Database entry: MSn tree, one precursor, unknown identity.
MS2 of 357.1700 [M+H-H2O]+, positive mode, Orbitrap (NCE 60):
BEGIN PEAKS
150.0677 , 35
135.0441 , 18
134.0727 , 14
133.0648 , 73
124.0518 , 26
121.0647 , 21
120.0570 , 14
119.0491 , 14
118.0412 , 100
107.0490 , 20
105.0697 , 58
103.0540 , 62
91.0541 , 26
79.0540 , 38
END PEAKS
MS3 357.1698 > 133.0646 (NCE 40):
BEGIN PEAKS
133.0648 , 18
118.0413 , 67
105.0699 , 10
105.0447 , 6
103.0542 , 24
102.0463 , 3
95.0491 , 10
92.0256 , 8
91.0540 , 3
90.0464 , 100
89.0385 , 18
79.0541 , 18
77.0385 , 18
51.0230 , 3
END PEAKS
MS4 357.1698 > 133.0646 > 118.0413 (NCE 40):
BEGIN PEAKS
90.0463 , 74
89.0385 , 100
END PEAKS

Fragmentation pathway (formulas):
C21H25O5+ -(C12H16O4)-> C9H9O+ -(CH3)-> C8H6O+
Formula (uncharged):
C21H26O6
Please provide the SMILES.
C=CCc1cc(OC)c(OC(C)C(O)c2ccc(O)c(OC)c2)c(OC)c1
Assigned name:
Myrislignan
